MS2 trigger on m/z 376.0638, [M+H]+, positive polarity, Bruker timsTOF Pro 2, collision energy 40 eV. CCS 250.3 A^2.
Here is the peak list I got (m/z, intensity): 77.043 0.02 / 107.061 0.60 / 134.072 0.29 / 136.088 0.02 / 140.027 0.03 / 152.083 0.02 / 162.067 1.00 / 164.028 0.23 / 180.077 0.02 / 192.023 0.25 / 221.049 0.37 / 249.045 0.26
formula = C16H14ClN5O2S
smiles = Cc1nc2nc(SCC(=O)Nc3cccc(Cl)c3)[nH]c(=O)c2nc1C
